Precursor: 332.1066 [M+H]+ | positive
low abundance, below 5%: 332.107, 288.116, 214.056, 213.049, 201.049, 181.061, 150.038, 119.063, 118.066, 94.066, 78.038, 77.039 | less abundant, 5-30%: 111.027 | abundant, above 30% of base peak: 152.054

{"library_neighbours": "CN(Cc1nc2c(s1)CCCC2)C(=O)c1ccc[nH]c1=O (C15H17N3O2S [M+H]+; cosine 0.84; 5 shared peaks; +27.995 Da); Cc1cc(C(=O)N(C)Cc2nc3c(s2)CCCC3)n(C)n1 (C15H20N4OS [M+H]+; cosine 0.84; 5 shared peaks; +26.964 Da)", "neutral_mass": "331.0991", "formula": "C16H17N3O3S", "fragments": "152.054 C8H10NS+; 111.027 C6H7S+; 94.066 C6H8N+", "groups": "carboxylic acid; amide; pyridine; thiazole", "smiles": "n1c(C(=O)O)cccc1C(=O)N(C)C1CCCc2nc(C)sc21", "instrument": "Bruker timsTOF Pro 2", "collision_energy": "stepped 20/40/60 eV", "ccs": "173.2"}
